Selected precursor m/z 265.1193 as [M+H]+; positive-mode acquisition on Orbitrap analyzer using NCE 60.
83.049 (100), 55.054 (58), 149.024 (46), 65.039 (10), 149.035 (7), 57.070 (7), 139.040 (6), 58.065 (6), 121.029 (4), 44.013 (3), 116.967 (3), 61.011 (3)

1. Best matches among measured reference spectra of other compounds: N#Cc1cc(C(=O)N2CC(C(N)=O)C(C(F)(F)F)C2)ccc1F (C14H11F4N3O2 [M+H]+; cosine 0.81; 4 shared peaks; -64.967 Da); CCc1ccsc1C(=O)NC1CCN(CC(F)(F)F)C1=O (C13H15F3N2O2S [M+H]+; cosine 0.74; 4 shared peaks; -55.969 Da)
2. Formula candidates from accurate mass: C13H22ClFS (+2.1 ppm), C11H21FN2S2 (-3.8 ppm), C13H16N2O4 (+3.8 ppm); 9 CHNOPSFCl formulas within 5 ppm
3. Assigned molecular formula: C13H16N2O4
4. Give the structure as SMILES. NC(=O)CC(C)(C)NC(=O)c1ccc(C(=O)O)cc1
